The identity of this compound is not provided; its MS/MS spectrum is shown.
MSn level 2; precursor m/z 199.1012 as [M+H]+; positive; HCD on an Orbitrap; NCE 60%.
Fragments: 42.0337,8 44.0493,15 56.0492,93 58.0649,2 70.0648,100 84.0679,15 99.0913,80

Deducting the [M+H]+ adduct from the precursor gives 199.1012 - 1.0073 = 198.0939 Da.
Considering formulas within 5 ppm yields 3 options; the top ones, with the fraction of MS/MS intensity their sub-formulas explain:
C8H14N4S 0.0 ppm, 100%
C7H16ClFN2O +2.0 ppm, 6%
C6H16FN2O2P +2.9 ppm, 100%
Tie-break: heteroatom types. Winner C8H14N4S (0.0 ppm, RDBE 4); runner-up C6H16FN2O2P needs more element kinds.
What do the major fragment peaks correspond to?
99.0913 C5H11N2+, loss of C3H4N2S
84.0679 C4H8N2+, loss of C4H7N2S
70.0648 C4H8N+, loss of C4H7N3S
56.0492 C3H6N+, loss of C5H9N3S
44.0493 C2H6N+, loss of C6H9N3S
42.0337 C2H4N+, loss of C6H11N3S
Cleavage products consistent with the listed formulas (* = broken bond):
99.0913 *CN1CCNCC1
84.0679 *N1CCNCC1
70.0648 *CCNCC*
Compound: 1-[(5-METHYL-1,3,4-THIADIAZOL-2-YL)METHYL]PIPERAZINE. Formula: C8H14N4S. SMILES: Cc1nnc(CN2CCNCC2)s1.
